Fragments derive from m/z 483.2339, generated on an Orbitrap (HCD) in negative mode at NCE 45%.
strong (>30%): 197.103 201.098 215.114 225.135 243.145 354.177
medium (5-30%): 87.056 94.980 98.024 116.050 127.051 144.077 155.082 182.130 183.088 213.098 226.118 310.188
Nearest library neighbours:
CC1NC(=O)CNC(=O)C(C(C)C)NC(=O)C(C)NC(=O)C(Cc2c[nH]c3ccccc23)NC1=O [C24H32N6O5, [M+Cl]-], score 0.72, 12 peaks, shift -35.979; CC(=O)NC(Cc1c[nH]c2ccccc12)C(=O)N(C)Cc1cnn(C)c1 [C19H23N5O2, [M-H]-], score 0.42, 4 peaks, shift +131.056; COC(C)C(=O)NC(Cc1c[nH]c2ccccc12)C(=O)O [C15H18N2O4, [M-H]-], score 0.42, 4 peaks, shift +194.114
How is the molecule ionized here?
[M-H]-
Which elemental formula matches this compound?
C24H32N6O5
Which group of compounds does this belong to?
Organic acids and derivatives > Carboxylic acids and derivatives
Structural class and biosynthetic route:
Amino acids and Peptides > Oligopeptides
Molecule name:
Segetalin b
2D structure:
CC1NC(=O)C(Cc2c[nH]c3ccccc23)NC(=O)C(C)NC(=O)C(C(C)C)NC(=O)CNC1=O
Taxonomic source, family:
Caryophyllaceae
